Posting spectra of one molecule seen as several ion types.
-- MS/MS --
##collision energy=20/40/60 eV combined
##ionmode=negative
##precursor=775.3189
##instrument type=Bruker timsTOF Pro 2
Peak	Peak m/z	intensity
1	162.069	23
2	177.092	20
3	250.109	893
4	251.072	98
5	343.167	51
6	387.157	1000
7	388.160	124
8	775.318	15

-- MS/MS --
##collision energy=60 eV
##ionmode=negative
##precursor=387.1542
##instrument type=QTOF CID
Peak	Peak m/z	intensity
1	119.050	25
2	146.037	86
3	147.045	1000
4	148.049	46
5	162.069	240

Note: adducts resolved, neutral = 388.1631 from 775.3189 as [2M-H]-; 388.1615 from 387.1542 as [M-H]-.
Molecular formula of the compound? C20H24N2O6. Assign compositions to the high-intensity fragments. from the [2M-H]- precursor, 387.157 C20H23N2O6-, 343.167 C19H23N2O4-, 250.109 C13H16NO4-. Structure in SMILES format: O(C)c1cc2c(cc1OC)CCN(C(=O)Cc1c(C)noc1C)C2CC(=O)O.
